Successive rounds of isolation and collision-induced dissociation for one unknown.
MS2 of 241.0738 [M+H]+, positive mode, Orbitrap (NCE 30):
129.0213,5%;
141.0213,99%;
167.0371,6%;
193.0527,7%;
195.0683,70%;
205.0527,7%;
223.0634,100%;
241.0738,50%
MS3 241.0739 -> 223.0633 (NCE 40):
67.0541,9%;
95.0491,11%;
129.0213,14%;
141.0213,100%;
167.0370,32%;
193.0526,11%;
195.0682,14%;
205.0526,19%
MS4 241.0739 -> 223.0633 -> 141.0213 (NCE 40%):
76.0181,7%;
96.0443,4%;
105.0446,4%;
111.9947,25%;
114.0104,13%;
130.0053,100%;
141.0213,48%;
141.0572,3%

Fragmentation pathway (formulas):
C11H14ClN2O2+ -(H2O)-> C11H12ClN2O+ -(C5H6O)-> C6H6ClN2+
formula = C11H13ClN2O2
smiles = O=C(O)C1CCN(c2ccc(Cl)cn2)CC1
